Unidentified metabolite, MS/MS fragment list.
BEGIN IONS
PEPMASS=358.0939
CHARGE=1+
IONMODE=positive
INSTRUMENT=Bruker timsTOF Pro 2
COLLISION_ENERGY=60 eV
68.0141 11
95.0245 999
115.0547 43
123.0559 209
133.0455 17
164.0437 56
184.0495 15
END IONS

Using [M+H]+, the arithmetic 358.0939 - 1.0073 gives 357.0866 Da for M.
At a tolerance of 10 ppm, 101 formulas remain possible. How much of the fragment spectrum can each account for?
C11H12F5N5O3 +1.7 ppm, 100%
C16H12FN5O4 -2.0 ppm, 100%
C16H15ClF3N3O +2.9 ppm, 100%
C16H15ClF3N3O and C11H12F5N5O3 explain the fragments about equally well. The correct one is C16H15ClF3N3O (+2.9 ppm, RDBE 9).
Here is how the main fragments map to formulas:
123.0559 C6H7N2O+, loss of C10H9ClF3N
115.0547 C9H7+, loss of C7H9ClF3N3O
95.0245 C4H3N2O+, loss of C12H13ClF3N
Which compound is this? N-{1-[2-chloro-5-(trifluoromethyl)phenyl]cyclopropyl}-1-ethyl-1H-pyrazole-4-carboxamide, C16H15ClF3N3O, SMILES CCn1cc(C(=O)NC2(c3cc(C(F)(F)F)ccc3Cl)CC2)cn1.
